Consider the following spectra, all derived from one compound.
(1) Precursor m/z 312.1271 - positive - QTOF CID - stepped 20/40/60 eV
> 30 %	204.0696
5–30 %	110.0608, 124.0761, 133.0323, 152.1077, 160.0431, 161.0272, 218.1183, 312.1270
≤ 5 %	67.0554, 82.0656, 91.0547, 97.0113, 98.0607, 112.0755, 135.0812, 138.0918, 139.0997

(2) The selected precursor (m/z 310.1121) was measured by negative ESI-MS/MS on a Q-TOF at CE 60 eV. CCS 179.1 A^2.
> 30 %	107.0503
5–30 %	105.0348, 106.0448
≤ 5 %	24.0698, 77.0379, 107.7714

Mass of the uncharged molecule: 311.1198 from 312.1271 as [M+H]+; 311.1194 from 310.1121 as [M-H]-.
- Based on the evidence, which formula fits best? C15H21NO4S
- Product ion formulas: from the [M-H]- precursor, 107.0503 C7H7O-; 106.0448 C4H10OS-; 105.0348 C7H5O-; 77.0379 C6H5-
- Predicted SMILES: Cc1ccc(OCCNC(=O)CC2CCS(=O)(=O)C2)cc1
